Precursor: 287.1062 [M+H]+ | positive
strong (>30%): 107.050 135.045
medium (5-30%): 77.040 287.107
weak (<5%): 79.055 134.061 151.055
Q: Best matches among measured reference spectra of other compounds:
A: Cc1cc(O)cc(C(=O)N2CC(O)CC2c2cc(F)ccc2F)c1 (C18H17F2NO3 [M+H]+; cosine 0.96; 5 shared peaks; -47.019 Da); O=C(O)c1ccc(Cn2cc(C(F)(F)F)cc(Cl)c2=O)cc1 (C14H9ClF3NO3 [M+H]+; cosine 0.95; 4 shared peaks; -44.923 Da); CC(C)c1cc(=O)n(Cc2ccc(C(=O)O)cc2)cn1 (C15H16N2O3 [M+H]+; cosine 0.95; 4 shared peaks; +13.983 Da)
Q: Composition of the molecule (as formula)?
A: C12H18N2O4S
Q: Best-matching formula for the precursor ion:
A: C12H19N2O4S+
Q: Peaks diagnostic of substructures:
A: 77.040 = phenyl
Q: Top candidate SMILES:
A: CCN(CC)S(=O)(=O)NCc1ccc(C(=O)O)cc1
Q: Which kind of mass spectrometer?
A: Bruker timsTOF Pro 2
Q: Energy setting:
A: stepped 20/40/60 eV
Q: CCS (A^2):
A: 157.8
